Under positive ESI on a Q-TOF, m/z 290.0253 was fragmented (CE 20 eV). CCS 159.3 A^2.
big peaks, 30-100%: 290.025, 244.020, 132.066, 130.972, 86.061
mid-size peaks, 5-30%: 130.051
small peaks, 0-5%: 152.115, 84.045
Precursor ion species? [M+H]+. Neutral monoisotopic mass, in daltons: 289.0176. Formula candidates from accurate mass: C10H10ClFN3O2P (-1.0 ppm), C8H6F2N5O3P (+1.4 ppm), C11H12ClNO4S (+1.6 ppm), C12H4F5NO2 (+6.2 ppm), C7H12ClNO9 (-7.0 ppm); 51 CHNOPSFCl formulas within 10 ppm. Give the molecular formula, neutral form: C11H12ClNO4S. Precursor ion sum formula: C11H13ClNO4S+. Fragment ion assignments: 244.020 C10H11ClNO2S+; 132.066 C5H10NO3+; 130.972 C5H4ClS+; 130.051 C5H8NO3+; 86.061 C4H8NO+. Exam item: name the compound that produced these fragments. 4-[2-(5-chlorothiophen-2-yl)acetyl]morpholine-2-carboxylic acid. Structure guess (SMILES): O=C(O)C1CN(C(=O)Cc2ccc(Cl)s2)CCO1.
